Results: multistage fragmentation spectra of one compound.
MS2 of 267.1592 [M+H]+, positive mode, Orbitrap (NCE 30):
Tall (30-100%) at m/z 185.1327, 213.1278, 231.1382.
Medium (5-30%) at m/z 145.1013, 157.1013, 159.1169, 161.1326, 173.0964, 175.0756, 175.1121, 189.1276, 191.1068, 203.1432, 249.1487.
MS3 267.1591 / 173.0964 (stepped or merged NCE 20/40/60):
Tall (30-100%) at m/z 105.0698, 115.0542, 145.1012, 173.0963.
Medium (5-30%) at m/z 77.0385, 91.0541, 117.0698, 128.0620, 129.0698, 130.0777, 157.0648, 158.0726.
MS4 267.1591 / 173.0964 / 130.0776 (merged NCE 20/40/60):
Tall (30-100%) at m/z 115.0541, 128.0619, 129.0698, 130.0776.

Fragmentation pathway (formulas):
C15H23O4+, minus C3H10O3 gives C12H13O+, minus C2H3O gives C10H10+
- Suggest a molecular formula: C15H22O4
- Compound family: Lipids and lipid-like molecules > Prenol lipids > Terpene lactones
- Name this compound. Zedoalactone c
- SMILES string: CC1=C2CC3C(CCC3(C)O)C(C)(O)CC2OC1=O
- Taxonomic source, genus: Curcuma
